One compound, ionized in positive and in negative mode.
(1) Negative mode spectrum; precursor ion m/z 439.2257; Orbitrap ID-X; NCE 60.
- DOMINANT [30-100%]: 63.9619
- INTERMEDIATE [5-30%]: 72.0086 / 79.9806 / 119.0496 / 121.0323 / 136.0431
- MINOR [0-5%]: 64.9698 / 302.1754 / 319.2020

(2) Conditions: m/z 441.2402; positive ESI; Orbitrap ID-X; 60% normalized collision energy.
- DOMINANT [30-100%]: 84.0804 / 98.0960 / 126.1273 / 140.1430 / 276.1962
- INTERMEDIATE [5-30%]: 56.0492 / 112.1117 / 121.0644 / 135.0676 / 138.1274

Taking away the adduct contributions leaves 440.2330 from 439.2257 as [M-H]-; 440.2329 from 441.2402 as [M+H]+.
Formula	C22H36N2O5S
Fragments	from the [M+H]+ precursor, 276.1962 C17H26NO2+; 140.1430 C9H18N+; 126.1273 C8H16N+; 98.0960 C6H12N+; 84.0804 C5H10N+
Name	tirofiban
Smiles	CCCCS(=O)(=O)NC(Cc1ccc(OCCCCC2CCNCC2)cc1)C(=O)O
